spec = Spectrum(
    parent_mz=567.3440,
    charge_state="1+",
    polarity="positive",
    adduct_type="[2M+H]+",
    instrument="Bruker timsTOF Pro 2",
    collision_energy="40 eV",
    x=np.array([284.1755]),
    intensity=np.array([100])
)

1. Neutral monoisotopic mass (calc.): 283.1685
2. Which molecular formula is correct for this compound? C17H21N3O
3. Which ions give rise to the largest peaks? 284.1755 C17H22N3O+
